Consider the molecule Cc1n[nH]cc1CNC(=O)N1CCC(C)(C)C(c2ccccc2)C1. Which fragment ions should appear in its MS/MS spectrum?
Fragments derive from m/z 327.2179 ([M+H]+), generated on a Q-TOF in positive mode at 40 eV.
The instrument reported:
abundant (over 30%)	83.061	91.055	216.139
less abundant (5 to 30%)	95.061	105.071	117.071	132.081	188.144	198.128
low abundance (up to 5%)	98.097	145.102	233.166
